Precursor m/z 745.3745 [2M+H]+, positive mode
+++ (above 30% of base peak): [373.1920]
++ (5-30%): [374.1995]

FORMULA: C21H25FN2O3
PRECURSOR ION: C42H51F2N4O6+
RDBE: 10
INSTRUMENT: Bruker timsTOF Pro 2
COLLISION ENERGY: 20 eV
CCS: 281.4
